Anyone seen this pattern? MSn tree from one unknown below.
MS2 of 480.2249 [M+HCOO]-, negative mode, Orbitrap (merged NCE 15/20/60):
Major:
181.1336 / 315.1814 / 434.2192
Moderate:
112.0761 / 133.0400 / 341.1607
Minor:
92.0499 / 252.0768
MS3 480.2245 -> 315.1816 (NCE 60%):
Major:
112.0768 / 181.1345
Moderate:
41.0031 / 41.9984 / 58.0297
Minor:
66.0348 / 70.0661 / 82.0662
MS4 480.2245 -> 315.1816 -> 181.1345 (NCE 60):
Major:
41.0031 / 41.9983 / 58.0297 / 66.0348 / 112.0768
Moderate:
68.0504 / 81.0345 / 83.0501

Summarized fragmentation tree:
C25H30N5O5- -(C8H7NO3)-> C17H23N4O2- -(C7H6N2O)-> C10H17N2O-
formula: C24H29N5O3
smiles: O=C(Nc1ccccc1)Nc1ccc(NC(=O)N2CCCC(C(=O)NCC3CC3)C2)cc1
name: N3-(CYCLOPROPYLMETHYL)-N1-{4-[(PHENYLCARBAMOYL)AMINO]PHENYL}PIPERIDINE-1,3-DICARBOXAMIDE
